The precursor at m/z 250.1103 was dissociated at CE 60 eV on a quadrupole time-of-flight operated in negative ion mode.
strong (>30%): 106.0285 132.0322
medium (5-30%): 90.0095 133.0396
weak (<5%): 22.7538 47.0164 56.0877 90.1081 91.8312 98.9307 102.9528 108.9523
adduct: [M-H]-
formula: C14H13N5
fragments: 133.0396 C5H3N5-, 132.0322 C5H2N5-
smiles: c1cccc2c1CCC2Nc1ncnc2nc[nH]c12
